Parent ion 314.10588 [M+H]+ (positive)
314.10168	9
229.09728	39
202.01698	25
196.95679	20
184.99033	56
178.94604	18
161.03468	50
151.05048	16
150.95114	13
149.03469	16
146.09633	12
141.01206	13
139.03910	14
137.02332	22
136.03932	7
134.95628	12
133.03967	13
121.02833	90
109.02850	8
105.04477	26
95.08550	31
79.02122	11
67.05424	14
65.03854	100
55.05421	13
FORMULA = C14H19NO5S
FRAGMENTS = 202.01698 C7H8NO4S+, 184.99033 C7H5O4S+, 121.02833 C7H5O2+, 109.02850 C6H5O2+, 95.08550 C7H11+, 67.05424 C5H7+, 65.03854 C5H5+, 55.05421 C4H7+
SMILES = CC(C)C(C)CC(=O)NS(=O)(=O)c1ccc2c(c1)OCO2
INSTRUMENT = Orbitrap ID-X, MSn scans merged into one pseudo-MS2
COLLISION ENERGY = merged NCE 20/30/40/60
